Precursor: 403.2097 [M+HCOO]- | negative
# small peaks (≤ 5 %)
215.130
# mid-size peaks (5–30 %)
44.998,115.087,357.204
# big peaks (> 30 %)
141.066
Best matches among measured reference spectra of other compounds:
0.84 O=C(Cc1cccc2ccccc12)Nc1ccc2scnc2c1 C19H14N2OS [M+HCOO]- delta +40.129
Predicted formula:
C18H26N6O2
Write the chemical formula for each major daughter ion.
357.204 C18H25N6O2-; 141.066 C6H9N2O2-; 115.087 C5H11N2O-
Assigned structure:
C(CC)c1c(NC(=O)NC(CCC)C(N)=O)cnn1-c1cc(C)ccn1
What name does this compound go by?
(2S)-2-({[1-(4-methylpyridin-2-yl)-5-propyl-1H-pyrazol-4-yl]carbamoyl}amino)pentanamide
Instrument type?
Orbitrap ID-X
Collision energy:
NCE 20
